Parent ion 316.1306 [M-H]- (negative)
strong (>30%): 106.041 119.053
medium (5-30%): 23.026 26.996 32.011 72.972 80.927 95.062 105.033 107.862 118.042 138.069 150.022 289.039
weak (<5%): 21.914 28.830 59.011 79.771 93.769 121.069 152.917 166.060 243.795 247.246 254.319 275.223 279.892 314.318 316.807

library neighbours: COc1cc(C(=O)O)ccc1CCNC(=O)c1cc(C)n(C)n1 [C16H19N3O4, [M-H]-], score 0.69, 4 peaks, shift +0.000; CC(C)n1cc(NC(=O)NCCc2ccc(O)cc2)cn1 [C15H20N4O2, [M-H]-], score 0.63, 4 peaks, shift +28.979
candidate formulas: C16H19N3O4 (+1.0 ppm), C10H25Cl2N5O2 (-2.1 ppm), C13H23ClF3NO2 (+2.9 ppm); 41 CHNOPSFCl formulas within 10 ppm
formula: C16H19N3O4
fragments: 118.042 C6H4N3-; 106.041 C5H4N3-; 95.062 C5H7N2-
smiles: COc1cc(C(=O)O)ccc1CCNC(=O)c1cc(C)nn1C
instrument: Bruker timsTOF Pro 2
collision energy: 60 eV
ccs: 183.7
